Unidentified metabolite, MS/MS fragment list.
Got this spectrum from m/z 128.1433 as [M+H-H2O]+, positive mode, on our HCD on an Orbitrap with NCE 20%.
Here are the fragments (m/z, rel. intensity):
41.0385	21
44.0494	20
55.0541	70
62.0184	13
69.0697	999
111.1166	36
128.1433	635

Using [M+H-H2O]+, the arithmetic 128.1433 + 17.0033 gives 145.1466 Da for M.
At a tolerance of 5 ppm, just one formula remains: C8H19NO, with -0.5 ppm error and an RDBE of 0.
My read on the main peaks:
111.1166 C8H15+, loss of ammonia (H3N)
69.0697 C5H9+, loss of C3H9N
55.0541 C4H7+, loss of C4H11N
Annotated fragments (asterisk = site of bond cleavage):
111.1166 *C(C)CCCC(*)(C)C
Everything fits heptaminol, C8H19NO, SMILES CC(N)CCCC(C)(C)O.
